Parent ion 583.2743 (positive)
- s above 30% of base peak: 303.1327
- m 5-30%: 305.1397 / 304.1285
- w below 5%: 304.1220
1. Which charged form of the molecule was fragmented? [2M+Na]+
2. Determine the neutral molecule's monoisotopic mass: 280.1436
3. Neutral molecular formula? C15H16N6
4. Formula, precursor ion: C30H32N12Na+
5. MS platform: Bruker timsTOF Pro 2
6. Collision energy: 20 eV
7. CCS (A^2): 239.5
